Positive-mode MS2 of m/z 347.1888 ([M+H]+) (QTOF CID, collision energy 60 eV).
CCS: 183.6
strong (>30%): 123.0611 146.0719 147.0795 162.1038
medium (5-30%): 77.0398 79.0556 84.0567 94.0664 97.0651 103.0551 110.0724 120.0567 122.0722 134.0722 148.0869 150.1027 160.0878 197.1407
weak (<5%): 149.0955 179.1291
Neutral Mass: 346.1805
Precursor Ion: C18H24FN4O2+
Fragments: 150.1027 C8H12N3+, 148.0869 C8H10N3+, 147.0795 C10H11O+, 123.0611 C8H8F+, 84.0567 C3H6N3+
Formula: C18H23FN4O2
Rdbe: 9
Groups: amide, alcohol, benzene ring, aryl fluoride
Smiles: Cc1ccc(F)c(CC(=O)NCC2CC(c3nncn3C)CC2O)c1
